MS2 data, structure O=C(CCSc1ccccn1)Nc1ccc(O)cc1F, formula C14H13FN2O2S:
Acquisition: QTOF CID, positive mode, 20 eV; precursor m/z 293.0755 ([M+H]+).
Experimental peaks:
large (>30%): 112.022,182.062
medium (5-30%): 166.033
small (<5%): 293.077
Ion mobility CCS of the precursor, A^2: 163.4
